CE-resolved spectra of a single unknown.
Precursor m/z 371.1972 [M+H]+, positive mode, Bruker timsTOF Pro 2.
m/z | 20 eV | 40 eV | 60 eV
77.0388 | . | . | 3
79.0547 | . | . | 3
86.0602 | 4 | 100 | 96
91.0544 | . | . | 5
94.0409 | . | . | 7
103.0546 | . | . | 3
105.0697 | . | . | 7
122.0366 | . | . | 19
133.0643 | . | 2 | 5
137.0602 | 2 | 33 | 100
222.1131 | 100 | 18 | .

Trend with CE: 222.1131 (C12H16NO3+) dominant early, 137.0602 (C8H9O2+) dominant late.
1. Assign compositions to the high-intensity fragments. 222.1131 C12H16NO3+, 137.0602 C8H9O2+, 122.0366 C7H6O2+, 86.0602 C4H8NO+
2. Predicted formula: C21H26N2O4
3. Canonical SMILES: CCNC(=O)COc1ccc(CNC2c3ccccc3CC2O)cc1OC
